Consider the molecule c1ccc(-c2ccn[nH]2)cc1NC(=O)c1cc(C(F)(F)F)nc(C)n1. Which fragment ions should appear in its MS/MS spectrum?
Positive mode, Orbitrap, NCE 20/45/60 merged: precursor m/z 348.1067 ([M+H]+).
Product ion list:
89.038, int 2
116.049, int 20
134.060, int 10
142.052, int 4
143.060, int 42 C9H7N2+
144.055, int 2
159.079, int 5 C9H9N3+
161.032, int 21 C6H4F3N2+
186.066, int 12 C10H8N3O+
261.101, int 5 C15H11N5+
330.096, int 57 C16H11F3N5+
348.106, int 100 C16H13F3N5O+
